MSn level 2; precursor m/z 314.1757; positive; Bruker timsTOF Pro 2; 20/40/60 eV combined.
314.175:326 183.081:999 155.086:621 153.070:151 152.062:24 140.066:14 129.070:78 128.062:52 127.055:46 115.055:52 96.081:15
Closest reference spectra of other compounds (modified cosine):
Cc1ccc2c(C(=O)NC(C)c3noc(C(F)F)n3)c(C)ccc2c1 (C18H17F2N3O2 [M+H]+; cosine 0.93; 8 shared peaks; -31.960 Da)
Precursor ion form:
[M+H]+
Formulas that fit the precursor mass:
C16H24FNO4 (-1.6 ppm), C10H25FN5O3P (+1.7 ppm), C19H23NO3 (+2.0 ppm), C11H27N3O5S (+4.1 ppm), C13H28ClNO5 (+9.0 ppm); 27 CHNOPSFCl formulas within 10 ppm
Molecular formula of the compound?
C19H23NO3
What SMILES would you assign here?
Cc1ccc2c(C(=O)N3CCC(O)(CO)CC3)c(C)ccc2c1
